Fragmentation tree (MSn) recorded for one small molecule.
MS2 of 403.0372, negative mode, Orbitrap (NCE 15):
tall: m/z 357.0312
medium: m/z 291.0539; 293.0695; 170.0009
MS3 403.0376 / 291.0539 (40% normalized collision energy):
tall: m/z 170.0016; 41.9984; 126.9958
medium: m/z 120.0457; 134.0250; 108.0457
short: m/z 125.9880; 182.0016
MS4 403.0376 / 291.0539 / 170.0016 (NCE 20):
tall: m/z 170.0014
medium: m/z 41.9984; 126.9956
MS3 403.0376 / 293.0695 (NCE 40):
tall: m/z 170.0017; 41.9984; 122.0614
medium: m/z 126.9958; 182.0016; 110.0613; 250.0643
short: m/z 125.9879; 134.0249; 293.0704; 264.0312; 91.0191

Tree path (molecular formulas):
C15H16ClN2O7S-, minus CH4O4S gives C14H12ClN2O3-, minus C7H7NO gives C7H5ClNO2-
C15H16ClN2O7S-, minus CH2O4S gives C14H14ClN2O3-
1. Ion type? [M+HCOO]-
2. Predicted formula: C14H15ClN2O5S
3. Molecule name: 2-(4-chloro-3-hydroxybenzoyl)-5,5-dioxo-5lambda6-thia-2-azaspiro[3.4]octane-8-carboxamide
4. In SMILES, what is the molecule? NC(=O)C1CCS(=O)(=O)C12CN(C(=O)c1ccc(Cl)c(O)c1)C2
